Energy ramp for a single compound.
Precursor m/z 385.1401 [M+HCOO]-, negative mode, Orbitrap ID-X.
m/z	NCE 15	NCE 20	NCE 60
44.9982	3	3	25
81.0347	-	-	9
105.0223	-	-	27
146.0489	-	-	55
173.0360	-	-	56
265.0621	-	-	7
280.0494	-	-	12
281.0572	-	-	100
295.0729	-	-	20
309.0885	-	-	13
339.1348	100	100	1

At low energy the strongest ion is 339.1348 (C19H19N2O4-), but at high energy 281.0572 (C15H9N2O4-) outgrows it.
Fragments	339.1348 C19H19N2O4-, 309.0885 C17H13N2O4-, 295.0729 C16H11N2O4-, 281.0572 C15H9N2O4-, 280.0494 C15H8N2O4-, 173.0360 C9H5N2O2-, 146.0489 C8H6N2O-
Formula	C19H20N2O4
Smiles	CCOc1ccc(C(=O)Nc2ccc3c(c2)CC(=O)N3)cc1OCC
